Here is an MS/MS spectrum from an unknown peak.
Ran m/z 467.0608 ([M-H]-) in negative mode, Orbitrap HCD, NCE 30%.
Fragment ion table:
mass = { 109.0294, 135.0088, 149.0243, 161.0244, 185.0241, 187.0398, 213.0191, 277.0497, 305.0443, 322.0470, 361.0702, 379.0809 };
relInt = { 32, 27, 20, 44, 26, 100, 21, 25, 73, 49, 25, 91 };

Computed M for [M-H]-: 467.0608 + 1.0073 = 468.0681
5 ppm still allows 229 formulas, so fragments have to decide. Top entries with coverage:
C22H11F3N4O5 -0.2 ppm, 100%
C17H17N4O10P -0.3 ppm, 100%
C20H8N10O5 +0.3 ppm, 100%
C24H17FO7S +0.4 ppm, 100%
C23H16O11 -2.5 ppm, 100%
Result: C23H16O11 (-2.5 ppm, RDBE 16). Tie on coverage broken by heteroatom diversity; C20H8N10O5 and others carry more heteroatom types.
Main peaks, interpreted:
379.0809 C21H15O7-, loss of C2O4
361.0702 C21H13O6-, loss of C2H2O5
213.0191 C12H5O4-, loss of C11H10O7
187.0398 C11H7O3-, loss of C12H8O8
185.0241 C11H5O3-, loss of C12H10O8
161.0244 C9H5O3-, loss of C14H10O8
Assign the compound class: Benzopyrans / 1-benzopyrans
The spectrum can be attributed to cromolyn, C23H16O11, c1(C(=O)O)cc(=O)c2c(OCC(O)COc3cccc4oc(C(=O)O)cc(=O)c34)cccc2o1.
